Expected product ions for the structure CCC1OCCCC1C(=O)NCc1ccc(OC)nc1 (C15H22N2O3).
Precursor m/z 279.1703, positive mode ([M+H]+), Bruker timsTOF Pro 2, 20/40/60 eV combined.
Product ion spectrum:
**high, over 30%** 122.0603 [C7H8NO+]
**mid, 5 to 30%** 94.0653 [C6H8N+], 108.0447 [C6H6NO+], 110.0602 [C6H8NO+], 165.0664 [C8H9N2O2+], 279.1709 [C15H23N2O3+]
**low, up to 5%** 78.0340 [C5H4N+], 113.0965 [C7H13O+], 139.0868 [C7H11N2O+]
CCS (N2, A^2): 170.1
